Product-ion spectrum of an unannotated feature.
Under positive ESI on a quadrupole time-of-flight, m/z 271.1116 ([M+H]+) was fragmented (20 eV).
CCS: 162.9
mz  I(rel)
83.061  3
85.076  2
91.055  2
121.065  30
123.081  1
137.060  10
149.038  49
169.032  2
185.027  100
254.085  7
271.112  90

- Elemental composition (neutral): C12H18N2O3S
- Notes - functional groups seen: methoxy; primary amine; sulfonamide; benzene ring; pyrrolidine
- 2D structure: S(=O)(=O)(c1ccc(OC)cc1C)N1CCC(N)C1
